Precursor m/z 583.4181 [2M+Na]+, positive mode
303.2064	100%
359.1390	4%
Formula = C16H28N2O2
Instrument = Bruker timsTOF Pro 2
Collision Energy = 20 eV
Ccs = 245.7
